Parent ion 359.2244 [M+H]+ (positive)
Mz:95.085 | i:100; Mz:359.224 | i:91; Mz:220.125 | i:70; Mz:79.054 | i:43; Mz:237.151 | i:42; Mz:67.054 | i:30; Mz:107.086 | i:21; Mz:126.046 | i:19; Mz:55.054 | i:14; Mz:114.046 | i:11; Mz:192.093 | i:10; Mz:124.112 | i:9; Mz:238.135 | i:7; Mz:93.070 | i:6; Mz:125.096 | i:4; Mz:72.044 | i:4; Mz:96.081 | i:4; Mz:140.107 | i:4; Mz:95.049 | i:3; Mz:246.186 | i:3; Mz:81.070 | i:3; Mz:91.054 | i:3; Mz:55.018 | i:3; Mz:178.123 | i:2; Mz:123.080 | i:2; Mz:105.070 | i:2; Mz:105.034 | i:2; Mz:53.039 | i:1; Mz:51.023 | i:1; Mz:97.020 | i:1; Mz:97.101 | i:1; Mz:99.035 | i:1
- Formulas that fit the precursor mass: C20H27FN4O (+0.7 ppm), C16H32F2O6 (+1.2 ppm), C10H25F3N10O (+1.8 ppm), C19H32ClFN2O (-4.5 ppm); 18 CHNOPSFCl formulas within 5 ppm
- Composition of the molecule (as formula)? C20H27FN4O
- Formula, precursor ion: C20H28FN4O+
- Which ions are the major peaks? 237.151 C12H18FN4+; 220.125 C12H15FN3+; 126.046 C5H5FN3+; 107.086 C8H11+; 95.085 C7H11+; 79.054 C6H7+; 67.054 C5H7+; 55.054 C4H7+
- Best-matching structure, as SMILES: O=C(NC12CCCC1N(c1cc(F)ncn1)CCC2)C1CC2CCCC21
- Which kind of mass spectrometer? Orbitrap ID-X, MSn scans merged into one pseudo-MS2
- Energy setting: NCE 20/40/45/60 merged
